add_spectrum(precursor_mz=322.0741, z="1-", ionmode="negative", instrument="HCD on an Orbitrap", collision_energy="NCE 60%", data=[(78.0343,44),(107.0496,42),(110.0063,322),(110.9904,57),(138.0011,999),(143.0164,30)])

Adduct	[M-H]-
Neutral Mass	323.0827
Formula	C15H17NO5S
Precursor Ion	C15H16NO5S-
Fragments	138.0011 C6H4NOS-; 110.9904 C5H3OS-; 110.0063 C5H4NS-; 107.0496 C7H7O-; 78.0343 C5H4N-
Smiles	C1C=CCC(C(=O)O)C1C(=O)Nc1sc(C)cc1C(=O)OC
